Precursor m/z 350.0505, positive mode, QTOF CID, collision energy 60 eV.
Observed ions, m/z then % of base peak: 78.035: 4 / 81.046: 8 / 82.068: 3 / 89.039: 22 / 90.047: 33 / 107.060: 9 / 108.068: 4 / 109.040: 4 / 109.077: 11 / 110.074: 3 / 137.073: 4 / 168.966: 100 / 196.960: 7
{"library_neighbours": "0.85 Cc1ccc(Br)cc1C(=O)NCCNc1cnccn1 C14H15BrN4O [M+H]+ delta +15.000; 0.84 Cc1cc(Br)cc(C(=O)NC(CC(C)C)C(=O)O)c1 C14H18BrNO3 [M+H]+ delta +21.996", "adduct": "[M+H]+", "formula": "C15H16BrN3O2", "precursor_ion": "C15H17BrN3O2+", "fragments": "196.960 C8H6BrO+, 168.966 C7H6Br+, 109.077 C6H9N2+, 107.060 C6H7N2+, 90.047 C7H6+, 89.039 C7H5+, 81.046 C4H5N2+, 78.035 C5H4N+", "smiles": "Cc1c(Br)cccc1C(=O)NC1(c2ncc[nH]2)CCOC1"}
